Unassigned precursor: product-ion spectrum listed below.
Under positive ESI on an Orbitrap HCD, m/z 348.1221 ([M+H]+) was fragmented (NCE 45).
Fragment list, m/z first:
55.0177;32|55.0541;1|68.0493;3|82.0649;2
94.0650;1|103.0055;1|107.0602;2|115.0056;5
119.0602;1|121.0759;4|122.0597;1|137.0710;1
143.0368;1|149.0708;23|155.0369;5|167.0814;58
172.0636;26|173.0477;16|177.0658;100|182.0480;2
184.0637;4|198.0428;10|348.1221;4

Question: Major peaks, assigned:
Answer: 198.0428 C8H9ClN3O+; 177.0658 C9H9N2O2+; 172.0636 C7H11ClN3+; 155.0369 C7H8ClN2+; 149.0708 C8H9N2O+; 121.0759 C7H9N2+; 115.0056 C4H4ClN2+; 55.0177 C3H3O+
Question: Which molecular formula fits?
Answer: C16H18ClN5O2
Question: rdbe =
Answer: 10
Question: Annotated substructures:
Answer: amide, pyrazole, pyrimidine, aryl chloride
Question: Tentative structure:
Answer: O=c1cc(C2CC2)ncn1CC(=O)N1CC(Cn2cc(Cl)cn2)C1
